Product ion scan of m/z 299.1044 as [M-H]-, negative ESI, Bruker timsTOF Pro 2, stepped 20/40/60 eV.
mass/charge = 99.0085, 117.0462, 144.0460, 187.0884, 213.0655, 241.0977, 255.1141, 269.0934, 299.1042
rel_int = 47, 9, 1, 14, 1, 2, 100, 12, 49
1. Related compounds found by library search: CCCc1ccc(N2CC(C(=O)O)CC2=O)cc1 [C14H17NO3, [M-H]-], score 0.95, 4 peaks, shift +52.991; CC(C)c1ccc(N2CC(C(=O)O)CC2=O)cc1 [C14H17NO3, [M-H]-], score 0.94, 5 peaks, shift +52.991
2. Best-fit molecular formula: C16H16N2O4
3. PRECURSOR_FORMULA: C16H15N2O4-
4. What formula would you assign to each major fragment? 269.0934 C15H13N2O3-; 255.1141 C15H15N2O2-; 187.0884 C11H11N2O-; 99.0085 C4H3O3-
5. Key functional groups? carboxylic acid, lactam, benzene ring
6. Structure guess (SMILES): Cc1nc(-c2cccc(N3CC(C(=O)O)CC3=O)c2)oc1C
